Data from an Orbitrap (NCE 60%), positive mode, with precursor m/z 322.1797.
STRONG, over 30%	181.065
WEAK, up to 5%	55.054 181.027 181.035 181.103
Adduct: [M+H]+
Candidate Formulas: C13H24F5NO2 (-0.9 ppm), C16H24ClN5 (+1.2 ppm), C21H23NO2 (-1.4 ppm), C16H23F4NO (+2.6 ppm), C14H20FN7O (+3.4 ppm); 15 CHNOPSFCl formulas within 5 ppm
Formula: C21H23NO2
Fragments: 181.065 C13H9O+
Smiles: CC1CC(C)CN(C(=O)C2c3ccccc3Oc3ccccc32)C1
Name: (3,5-Dimethylpiperidin-1-yl)(9H-xanthen-9-yl)methanone
